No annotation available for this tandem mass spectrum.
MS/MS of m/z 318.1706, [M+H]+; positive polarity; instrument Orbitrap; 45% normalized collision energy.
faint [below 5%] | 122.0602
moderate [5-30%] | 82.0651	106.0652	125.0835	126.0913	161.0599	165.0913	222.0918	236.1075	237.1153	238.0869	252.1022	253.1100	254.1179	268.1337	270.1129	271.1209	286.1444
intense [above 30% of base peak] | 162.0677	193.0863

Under [M+H]+, neutral M equals 318.1706 - 1.0073 = 317.1633 Da.
Mass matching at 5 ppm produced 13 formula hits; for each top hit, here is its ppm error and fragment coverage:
C11H23N7O2S -0.2 ppm, 58%
C9H25FN5O4P +1.6 ppm, 45%
C18H23NO4 +1.9 ppm, 71%
C13H24ClN5O2 +4.6 ppm, 39%
Best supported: C18H23NO4, mass error +1.9 ppm, RDBE 8.
Top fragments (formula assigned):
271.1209 C16H17NO3+, loss of C2H7O
237.1153 C16H15NO+, loss of C2H9O3
193.0863 C11H13O3+, loss of C7H11NO
162.0677 C10H10O2+, loss of C8H14NO2
126.0913 C7H12NO+, loss of C11H12O3
Identity: Galanthine, C18H23NO4, structure C1CC2=CC(OC)C(O)C3c4cc(OC)c(OC)cc4CN1C23.
Compound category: Organoheterocyclic compounds > Quinolines and derivatives > Benzoquinolines
